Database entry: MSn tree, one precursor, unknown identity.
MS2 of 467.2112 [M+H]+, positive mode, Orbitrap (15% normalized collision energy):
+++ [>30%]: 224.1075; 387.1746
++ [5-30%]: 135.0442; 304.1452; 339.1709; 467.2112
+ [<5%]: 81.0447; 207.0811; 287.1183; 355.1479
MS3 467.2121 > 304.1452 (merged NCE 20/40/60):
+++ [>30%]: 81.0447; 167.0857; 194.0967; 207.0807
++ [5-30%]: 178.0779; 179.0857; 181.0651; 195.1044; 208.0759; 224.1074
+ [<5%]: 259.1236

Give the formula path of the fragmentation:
C25H31N4O3S+ -(C6H13NO2S)-> C19H18N3O+
FORMULA	C25H30N4O3S
CLASS	Amino acids, peptides, and analogues
SMILES	COC(=O)C(CCSC)NC(=O)c1ccc(CNCc2cnc[nH]2)cc1-c1ccccc1C
